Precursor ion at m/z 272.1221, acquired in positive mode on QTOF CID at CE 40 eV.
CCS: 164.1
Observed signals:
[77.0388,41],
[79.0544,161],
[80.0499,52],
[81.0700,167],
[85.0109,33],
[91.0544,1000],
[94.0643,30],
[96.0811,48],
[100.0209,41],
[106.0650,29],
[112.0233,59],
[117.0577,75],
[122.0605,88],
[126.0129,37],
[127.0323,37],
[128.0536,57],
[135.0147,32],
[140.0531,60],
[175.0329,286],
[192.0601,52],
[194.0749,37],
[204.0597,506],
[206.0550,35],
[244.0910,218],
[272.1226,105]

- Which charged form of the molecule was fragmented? [M+H-NH3]+
- Which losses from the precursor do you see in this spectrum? C2H4 (ethylene) to 244.0910
- Assigned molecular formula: C15H20N4S
- Inferred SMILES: CC1(CN)CCN(c2nnc(Cc3ccccc3)s2)C1
